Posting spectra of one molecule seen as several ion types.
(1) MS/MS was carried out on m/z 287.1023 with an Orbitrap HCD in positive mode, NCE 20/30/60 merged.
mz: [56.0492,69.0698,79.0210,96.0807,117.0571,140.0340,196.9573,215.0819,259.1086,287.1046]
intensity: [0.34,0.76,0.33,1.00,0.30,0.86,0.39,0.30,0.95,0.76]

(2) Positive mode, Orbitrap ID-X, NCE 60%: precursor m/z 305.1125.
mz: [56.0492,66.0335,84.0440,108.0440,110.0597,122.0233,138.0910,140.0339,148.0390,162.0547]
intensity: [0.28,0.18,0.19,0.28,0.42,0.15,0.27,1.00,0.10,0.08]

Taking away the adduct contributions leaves 304.1056 from 287.1023 as [M+H-H2O]+, 304.1052 from 305.1125 as [M+H]+.
1. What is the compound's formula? C15H16N2O5
2. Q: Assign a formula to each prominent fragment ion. from the [M+H]+ precursor, 140.0339 C6H6NO3+, 138.0910 C8H12NO+, 110.0597 C6H8NO+, 108.0440 C6H6NO+, 56.0492 C3H6N+
3. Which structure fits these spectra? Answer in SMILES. CCOc1ccc(NC(=O)CCc2ocnc2C(=O)O)cc1
